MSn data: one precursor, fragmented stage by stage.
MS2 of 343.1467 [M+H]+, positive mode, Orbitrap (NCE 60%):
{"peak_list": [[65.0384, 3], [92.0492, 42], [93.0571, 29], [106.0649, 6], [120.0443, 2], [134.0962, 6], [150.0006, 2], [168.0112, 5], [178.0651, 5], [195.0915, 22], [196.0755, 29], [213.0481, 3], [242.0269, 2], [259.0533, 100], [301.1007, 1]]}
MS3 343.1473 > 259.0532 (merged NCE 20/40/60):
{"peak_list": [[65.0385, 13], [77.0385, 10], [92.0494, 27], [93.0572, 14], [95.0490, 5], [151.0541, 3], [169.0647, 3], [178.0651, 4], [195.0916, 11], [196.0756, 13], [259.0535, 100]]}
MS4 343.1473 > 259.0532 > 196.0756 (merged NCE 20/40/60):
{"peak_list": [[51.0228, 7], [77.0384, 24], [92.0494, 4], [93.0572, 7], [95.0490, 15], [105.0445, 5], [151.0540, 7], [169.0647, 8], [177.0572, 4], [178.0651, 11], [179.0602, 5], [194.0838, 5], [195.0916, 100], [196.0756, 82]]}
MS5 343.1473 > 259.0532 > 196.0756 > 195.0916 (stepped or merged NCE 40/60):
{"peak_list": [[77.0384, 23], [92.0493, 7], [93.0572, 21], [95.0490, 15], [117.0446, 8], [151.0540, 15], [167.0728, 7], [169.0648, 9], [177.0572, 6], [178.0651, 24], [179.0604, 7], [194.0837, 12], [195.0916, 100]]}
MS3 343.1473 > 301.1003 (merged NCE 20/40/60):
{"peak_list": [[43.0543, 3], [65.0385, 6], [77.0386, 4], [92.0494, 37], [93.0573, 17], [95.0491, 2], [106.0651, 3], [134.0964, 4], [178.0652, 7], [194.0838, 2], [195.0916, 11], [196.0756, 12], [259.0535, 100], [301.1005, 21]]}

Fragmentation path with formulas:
C19H23N2O2S+ -(C6H12)-> C13H11N2O2S+
C19H23N2O2S+ -(C3H6)-> C16H17N2O2S+
Formula	C19H22N2O2S
Smiles	CC(C)c1cccc(C(C)C)c1NC1=NS(=O)(=O)c2ccccc21
